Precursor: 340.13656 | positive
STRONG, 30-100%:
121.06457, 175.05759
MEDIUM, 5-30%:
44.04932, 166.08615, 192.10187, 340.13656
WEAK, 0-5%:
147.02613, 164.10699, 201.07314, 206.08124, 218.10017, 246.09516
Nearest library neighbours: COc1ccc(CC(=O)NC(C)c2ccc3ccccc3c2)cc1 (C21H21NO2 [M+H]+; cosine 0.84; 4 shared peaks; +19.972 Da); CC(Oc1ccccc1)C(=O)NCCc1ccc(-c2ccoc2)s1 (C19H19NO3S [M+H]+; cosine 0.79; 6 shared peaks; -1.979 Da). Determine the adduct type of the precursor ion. [M+H]+. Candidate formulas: C20H21NO2S (0.0 ppm), C11H23FN5O2PS (-0.4 ppm), C12H25N3O4S2 (+1.9 ppm), C13H21N7S2 (-2.1 ppm), C17H19F2NO4 (+3.2 ppm); 26 CHNOPSFCl formulas within 5 ppm. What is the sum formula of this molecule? C20H21NO2S. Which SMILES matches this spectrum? CC(Cc1csc2ccccc12)NC(=O)C(C)Oc1ccccc1. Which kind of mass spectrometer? Orbitrap ID-X. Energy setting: 20% (normalized).
